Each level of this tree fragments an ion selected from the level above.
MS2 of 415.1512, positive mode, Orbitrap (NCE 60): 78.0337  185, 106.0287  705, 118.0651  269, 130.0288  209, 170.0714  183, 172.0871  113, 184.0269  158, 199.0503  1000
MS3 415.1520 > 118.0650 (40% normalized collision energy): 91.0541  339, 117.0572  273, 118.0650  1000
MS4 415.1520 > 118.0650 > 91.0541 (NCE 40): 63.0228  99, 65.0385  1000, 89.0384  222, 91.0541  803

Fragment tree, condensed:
C22H19N6O3+ -(C14H11N5O3)-> C8H8N+ -(CHN)-> C7H7+
ADDUCT: [M+H]+
FORMULA: C22H18N6O3
SMILES: Cc1noc2nc(-c3ccco3)cc(C(=O)NCc3ccccc3Cn3cncn3)c12
